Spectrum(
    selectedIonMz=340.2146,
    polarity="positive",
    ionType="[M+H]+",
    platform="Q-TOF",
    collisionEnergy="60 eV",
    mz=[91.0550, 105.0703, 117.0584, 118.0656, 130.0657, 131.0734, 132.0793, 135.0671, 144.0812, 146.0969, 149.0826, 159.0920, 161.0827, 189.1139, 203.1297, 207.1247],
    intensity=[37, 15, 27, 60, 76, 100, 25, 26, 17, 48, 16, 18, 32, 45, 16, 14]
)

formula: C19H25N5O
smiles: CN1CCN(c2cc(N3CCCC3CO)ncn2)Cc2ccccc21
